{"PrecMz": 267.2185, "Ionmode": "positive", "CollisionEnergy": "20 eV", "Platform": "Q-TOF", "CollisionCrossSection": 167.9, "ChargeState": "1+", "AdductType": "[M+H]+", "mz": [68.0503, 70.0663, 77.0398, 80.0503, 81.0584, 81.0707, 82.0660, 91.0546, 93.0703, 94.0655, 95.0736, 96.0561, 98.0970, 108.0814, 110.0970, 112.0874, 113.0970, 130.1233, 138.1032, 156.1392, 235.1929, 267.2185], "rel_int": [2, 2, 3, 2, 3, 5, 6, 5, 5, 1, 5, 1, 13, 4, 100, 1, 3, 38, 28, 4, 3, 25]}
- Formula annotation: C14H26N4O
- Predicted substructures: methoxy; secondary amine
- Best-matching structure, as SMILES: CCCn1cc(C(C)NC2CCCCC2OC)nn1
- Compound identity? rac-(1R,2R)-2-methoxy-N-[1-(1-propyl-1H-1,2,3-triazol-4-yl)ethyl]cyclohexan-1-amine
